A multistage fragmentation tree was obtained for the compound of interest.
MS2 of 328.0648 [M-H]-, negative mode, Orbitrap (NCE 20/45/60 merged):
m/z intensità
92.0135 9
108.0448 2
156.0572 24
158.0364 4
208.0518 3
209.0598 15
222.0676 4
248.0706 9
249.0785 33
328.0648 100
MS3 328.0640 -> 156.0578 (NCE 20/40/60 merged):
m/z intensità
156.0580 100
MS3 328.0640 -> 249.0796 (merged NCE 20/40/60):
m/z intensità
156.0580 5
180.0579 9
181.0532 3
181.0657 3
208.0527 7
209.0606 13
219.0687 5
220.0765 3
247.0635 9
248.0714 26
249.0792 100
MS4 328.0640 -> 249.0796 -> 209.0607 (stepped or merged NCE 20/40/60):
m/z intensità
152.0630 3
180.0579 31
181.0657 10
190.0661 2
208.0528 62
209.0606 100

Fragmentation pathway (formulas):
C17H14NO4S- -(C6H6NO3S)-> C11H8O-
{"formula": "C17H15NO4S", "smiles": "COc1ccc2cc(S(=O)(=O)Nc3cccc(O)c3)ccc2c1"}
